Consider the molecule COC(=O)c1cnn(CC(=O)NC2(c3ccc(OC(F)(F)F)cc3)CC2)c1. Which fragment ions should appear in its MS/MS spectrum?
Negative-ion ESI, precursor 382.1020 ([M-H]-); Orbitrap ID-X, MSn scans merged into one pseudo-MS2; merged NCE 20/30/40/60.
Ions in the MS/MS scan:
'65.9984','28'
'66.0222','25'
'80.0141','25'
'84.9905','100'
'125.0355','91'
'139.0511','20'
'242.0431','65'
'382.1017','39'
